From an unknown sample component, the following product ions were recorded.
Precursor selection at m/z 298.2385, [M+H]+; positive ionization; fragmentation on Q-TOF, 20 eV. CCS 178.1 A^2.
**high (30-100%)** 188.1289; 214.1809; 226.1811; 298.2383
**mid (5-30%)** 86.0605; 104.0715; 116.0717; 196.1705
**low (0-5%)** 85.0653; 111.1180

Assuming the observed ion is [M+H]+, M is 298.2385 - 1.0073 = 297.2312 Da.
4 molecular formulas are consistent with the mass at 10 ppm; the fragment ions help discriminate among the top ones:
C17H31NO3 +2.8 ppm, 100%
C15H28FN5 -5.6 ppm, 7%
C10H28FN7O2 +8.0 ppm, 45%
C12H29F2N5O -9.4 ppm, 0%
With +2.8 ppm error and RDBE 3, C17H31NO3 fits the fragments better than the alternatives.
Top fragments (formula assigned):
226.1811 C13H24NO2+, loss of C4H8O
214.1809 C12H24NO2+, loss of C5H8O
196.1705 C12H22NO+, loss of C5H10O2
188.1289 C9H18NO3+, loss of C8H14
116.0717 C5H10NO2+, loss of C12H22O
104.0715 C4H10NO2+, loss of C13H22O
86.0605 C4H8NO+, loss of C13H24O2
Interpreted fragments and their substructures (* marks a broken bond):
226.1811 *C(*)OCCC(=O)N(C)C1C(C)CCCC1C
214.1809 *OCCC(=O)N(C)C1C(C)CCCC1C
196.1705 *CCC(=O)N(C)C1C(C)CCCC1C
188.1289 *N(C)C(=O)CCOC1CCOCC1
Spectrum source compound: CC1CCCC(C)C1N(C)C(=O)CCOC1CCOCC1, C17H31NO3.
